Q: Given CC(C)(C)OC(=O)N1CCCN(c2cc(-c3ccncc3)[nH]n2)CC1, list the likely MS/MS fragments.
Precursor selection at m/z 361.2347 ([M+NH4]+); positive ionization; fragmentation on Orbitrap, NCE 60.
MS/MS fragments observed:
S (above 30% of base peak): 58.0648
M (5-30%): 55.0288, 81.0331, 97.0756, 98.0708, 168.1128
W (below 5%): 94.0647, 96.0803
